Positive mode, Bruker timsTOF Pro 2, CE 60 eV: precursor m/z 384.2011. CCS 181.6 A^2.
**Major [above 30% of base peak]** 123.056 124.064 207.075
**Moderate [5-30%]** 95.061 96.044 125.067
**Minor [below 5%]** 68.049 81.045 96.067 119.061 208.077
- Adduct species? [M+H]+
- m/z 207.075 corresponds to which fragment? C8H10F3N2O+
- From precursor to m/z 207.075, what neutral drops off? C10H15N3
- Which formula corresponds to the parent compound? C18H24F3N5O
- Count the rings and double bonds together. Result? 8
- Putative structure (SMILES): Cc1nn(C)c(OCC(F)(F)F)c1CN1CCC(CNc2ccccn2)C1
